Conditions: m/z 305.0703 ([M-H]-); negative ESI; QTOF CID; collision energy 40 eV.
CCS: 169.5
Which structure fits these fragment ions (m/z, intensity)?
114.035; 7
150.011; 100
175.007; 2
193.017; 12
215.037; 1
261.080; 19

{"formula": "C15H15ClN2O3", "smiles": "O=C(O)C1CCCN(C(=O)c2cc3cc(Cl)ccc3[nH]2)C1", "name": "1-(5-chloro-1H-indole-2-carbonyl)piperidine-3-carboxylic acid"}
